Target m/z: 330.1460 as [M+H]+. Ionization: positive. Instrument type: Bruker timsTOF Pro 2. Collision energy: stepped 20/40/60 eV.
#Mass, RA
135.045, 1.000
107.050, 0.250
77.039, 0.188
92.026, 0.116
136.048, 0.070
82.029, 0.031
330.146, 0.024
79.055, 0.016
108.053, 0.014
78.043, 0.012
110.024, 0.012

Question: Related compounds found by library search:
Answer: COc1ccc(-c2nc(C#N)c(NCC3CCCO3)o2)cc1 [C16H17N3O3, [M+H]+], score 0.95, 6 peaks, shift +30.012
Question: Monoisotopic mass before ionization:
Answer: 329.1376
Question: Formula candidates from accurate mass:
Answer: C10H19N9O2S (+1.5 ppm), C17H19N3O4 (+3.5 ppm), C14H20F5NO2 (-8.2 ppm); 46 CHNOPSFCl formulas within 10 ppm
Question: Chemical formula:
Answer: C17H19N3O4
Question: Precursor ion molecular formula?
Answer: C17H20N3O4+
Question: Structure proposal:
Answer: COc1cccc(C(=O)N2CCN(C(=O)c3conc3C)CC2)c1
Question: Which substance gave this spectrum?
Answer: 1-(3-methoxybenzoyl)-4-(3-methyl-1,2-oxazole-4-carbonyl)piperazine
